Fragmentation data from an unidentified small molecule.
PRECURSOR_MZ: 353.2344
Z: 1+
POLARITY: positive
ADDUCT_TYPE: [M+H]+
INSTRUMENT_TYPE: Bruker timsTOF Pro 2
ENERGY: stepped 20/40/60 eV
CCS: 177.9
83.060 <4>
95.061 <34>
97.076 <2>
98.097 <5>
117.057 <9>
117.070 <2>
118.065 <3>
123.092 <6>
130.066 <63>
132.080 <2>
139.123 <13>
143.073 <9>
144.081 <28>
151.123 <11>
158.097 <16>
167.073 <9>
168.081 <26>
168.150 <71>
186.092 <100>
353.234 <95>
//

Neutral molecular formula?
C21H28N4O
Suggested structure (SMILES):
CC(C)C(CNC(=O)CCCc1c[nH]c2ccccc12)c1ccnn1C
